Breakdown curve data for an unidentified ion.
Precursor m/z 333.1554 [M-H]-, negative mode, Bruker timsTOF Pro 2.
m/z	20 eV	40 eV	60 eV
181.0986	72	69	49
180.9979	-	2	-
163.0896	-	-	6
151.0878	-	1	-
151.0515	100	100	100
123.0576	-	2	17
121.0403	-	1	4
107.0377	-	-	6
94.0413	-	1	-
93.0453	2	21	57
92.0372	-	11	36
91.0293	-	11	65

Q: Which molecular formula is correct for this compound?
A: C16H22N4O4
Q: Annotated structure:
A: COC(=O)c1cccc(NC(=O)CNC2(C(N)=O)CCCCC2)n1
